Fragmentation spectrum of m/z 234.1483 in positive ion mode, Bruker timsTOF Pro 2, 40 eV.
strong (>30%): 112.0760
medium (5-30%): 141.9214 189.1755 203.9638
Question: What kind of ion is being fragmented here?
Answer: [M+H-H2O]+
Question: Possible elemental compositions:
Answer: C14H21NO3 (-2.2 ppm), C7H18FN7O2 (+3.9 ppm), C7H21N7OS (-4.9 ppm), C12H20F3NO (+7.5 ppm), C10H17N7O (+8.5 ppm); 9 CHNOPSFCl formulas within 10 ppm
Question: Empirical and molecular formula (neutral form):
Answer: C14H21NO3
Question: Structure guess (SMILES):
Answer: C1C(C(=O)O)CC1N(C)C(=O)CC1=CCCCC1
Question: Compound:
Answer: (1s,3s)-3-[2-(cyclohex-1-en-1-yl)-N-methylacetamido]cyclobutane-1-carboxylic acid
